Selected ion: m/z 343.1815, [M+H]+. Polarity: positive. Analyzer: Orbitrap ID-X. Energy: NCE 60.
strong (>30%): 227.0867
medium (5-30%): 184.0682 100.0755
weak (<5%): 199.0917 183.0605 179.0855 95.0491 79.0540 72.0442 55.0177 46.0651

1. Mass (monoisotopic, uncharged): 342.1744
2. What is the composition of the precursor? C20H24FN2O2+
3. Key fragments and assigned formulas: 227.0867 C15H12FO+; 199.0917 C14H12F+; 184.0682 C13H9F+; 100.0755 C5H10NO+; 72.0442 C3H6NO+
4. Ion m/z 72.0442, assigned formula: C3H6NO+
5. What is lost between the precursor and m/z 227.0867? C5H12N2O
6. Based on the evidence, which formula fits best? C20H23FN2O2
7. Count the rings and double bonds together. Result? 10
8. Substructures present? amide; benzene ring; aryl fluoride
9. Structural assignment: Cc1ccc(-c2ccc(C(=O)NCCC(=O)N(C)C)c(F)c2)cc1C
